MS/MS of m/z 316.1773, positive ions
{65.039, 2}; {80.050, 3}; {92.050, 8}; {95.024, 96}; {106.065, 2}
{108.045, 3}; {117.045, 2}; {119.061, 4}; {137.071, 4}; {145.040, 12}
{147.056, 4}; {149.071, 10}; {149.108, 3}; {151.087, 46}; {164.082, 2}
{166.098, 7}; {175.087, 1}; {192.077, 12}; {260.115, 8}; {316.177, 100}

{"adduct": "[M+H]+", "candidate_formulas": "C10H27Cl2N7 (-1.5 ppm), C16H21N5O2 (+1.6 ppm), C11H27FN3O4P (-7.3 ppm), C10H26ClN5O4 (+8.5 ppm), C9H26N5O5P (+9.1 ppm); 24 CHNOPSFCl formulas within 10 ppm", "formula": "C16H21N5O2", "precursor_ion": "C16H22N5O2+", "neutral_losses": "C4H8 (butene) to 260.115", "smiles": "c1(=O)c2c(ncn1C)CN(C(=O)c1cnn(CC(C)C)c1)CC2", "instrument": "Bruker timsTOF Pro 2", "collision_energy": "20/40/60 eV combined", "ccs": "180.6"}
